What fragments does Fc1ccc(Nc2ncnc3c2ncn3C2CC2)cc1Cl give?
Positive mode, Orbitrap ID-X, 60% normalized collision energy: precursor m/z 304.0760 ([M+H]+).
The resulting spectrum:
262.0293 = 999; 264.0450 = 414; 228.0683 = 156; 41.0386 = 127; 263.0371 = 75; 268.0996 = 72; 304.0765 = 69; 94.0400 = 44; 237.0340 = 36; 229.0761 = 35; 134.0713 = 26; 107.0603 = 26
